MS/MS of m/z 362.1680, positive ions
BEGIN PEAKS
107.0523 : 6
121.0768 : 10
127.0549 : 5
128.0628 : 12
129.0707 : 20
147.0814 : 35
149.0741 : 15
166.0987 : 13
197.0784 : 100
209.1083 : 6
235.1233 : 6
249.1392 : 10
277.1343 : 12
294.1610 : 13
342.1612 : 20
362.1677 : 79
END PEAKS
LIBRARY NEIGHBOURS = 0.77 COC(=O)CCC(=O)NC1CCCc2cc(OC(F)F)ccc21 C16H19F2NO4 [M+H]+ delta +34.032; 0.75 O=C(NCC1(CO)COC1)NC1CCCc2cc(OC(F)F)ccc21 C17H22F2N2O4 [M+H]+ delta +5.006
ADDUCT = [M+H]+
FORMULA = C19H21F2N3O2
FRAGMENTS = 342.1612 C19H21FN3O2+, 197.0784 C11H11F2O+, 149.0741 C10H10F+
GROUPS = amide, benzene ring, pyrazole
SMILES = Cn1cc(C2CC2C(=O)NC2CCCc3cc(OC(F)F)ccc32)cn1
INSTRUMENT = Bruker timsTOF Pro 2
COLLISION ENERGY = stepped 20/40/60 eV
CCS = 180.0
